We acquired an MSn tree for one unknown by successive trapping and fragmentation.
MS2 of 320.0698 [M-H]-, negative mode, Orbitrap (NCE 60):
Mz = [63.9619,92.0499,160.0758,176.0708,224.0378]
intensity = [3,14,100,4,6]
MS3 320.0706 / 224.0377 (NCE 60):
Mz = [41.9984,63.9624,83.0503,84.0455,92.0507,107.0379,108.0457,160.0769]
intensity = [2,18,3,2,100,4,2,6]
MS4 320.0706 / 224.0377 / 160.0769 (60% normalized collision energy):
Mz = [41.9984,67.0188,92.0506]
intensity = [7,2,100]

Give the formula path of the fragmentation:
C14H14N3O4S-, minus C4H4N2O gives C10H10NO3S-, minus O2S gives C10H10NO-
Which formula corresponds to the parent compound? C14H15N3O4S. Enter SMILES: Cc1cc(NS(=O)(=O)c2ccc(NC(=O)C3CC3)cc2)no1.
